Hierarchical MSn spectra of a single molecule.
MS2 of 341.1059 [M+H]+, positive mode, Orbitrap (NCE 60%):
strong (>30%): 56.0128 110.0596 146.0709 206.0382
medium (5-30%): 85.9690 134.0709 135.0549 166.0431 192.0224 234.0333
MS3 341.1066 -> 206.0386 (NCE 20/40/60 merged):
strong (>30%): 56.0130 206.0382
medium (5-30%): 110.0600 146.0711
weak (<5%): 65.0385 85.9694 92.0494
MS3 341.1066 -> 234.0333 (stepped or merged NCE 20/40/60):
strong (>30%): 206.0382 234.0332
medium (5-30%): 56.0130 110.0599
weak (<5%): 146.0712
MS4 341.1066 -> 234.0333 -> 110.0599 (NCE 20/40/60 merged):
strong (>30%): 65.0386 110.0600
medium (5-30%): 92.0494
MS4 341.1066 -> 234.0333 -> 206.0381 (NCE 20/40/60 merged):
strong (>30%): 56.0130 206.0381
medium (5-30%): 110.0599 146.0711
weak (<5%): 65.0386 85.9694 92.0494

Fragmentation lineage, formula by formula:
C17H17N4O2S+ -(C8H9NO)-> C9H8N3OS+
C17H17N4O2S+ -(C7H9N)-> C10H8N3O2S+ -(CO)-> C9H8N3OS+
FORMULA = C17H16N4O2S
SMILES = Cc1cccn2c(=O)nc(SCC(=O)N(C)c3ccccc3)nc12
